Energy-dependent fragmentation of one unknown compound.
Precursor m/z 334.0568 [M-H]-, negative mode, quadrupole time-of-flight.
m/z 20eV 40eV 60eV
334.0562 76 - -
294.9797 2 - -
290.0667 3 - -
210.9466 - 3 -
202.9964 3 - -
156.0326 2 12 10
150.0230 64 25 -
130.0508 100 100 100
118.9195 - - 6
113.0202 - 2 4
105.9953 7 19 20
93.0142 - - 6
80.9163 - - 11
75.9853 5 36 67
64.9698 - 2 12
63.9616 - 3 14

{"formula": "C13H15F2NO5S", "name": "4-[2-(2,6-difluorophenyl)ethanesulfonyl]morpholine-2-carboxylic acid", "smiles": "O=C(O)C1CN(S(=O)(=O)CCc2c(F)cccc2F)CCO1"}
